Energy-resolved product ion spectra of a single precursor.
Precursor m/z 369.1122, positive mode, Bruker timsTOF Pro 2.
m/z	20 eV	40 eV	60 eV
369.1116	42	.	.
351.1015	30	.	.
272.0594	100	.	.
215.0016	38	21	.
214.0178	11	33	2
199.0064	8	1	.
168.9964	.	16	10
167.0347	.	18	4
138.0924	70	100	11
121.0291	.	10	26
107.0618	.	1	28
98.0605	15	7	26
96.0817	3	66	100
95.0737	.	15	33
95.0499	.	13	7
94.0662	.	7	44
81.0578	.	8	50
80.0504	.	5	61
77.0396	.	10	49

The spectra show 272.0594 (C11H14NO5S+) as the strongest signal at low energy, with 96.0817 (C6H10N+) taking its place at high energy.
Which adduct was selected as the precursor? [M+H]+
Key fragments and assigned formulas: 351.1015 C16H19N2O5S+, 272.0594 C11H14NO5S+, 215.0016 C8H7O5S+, 214.0178 C8H8NO4S+, 168.9964 C7H5O3S+, 138.0924 C8H12NO+, 121.0291 C7H5O2+, 107.0618 C6H7N2+
Write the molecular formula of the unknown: C16H20N2O6S
Resolved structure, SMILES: CCC(NS(=O)(=O)c1ccc(C(=O)O)cc1OC)c1c(C)noc1C
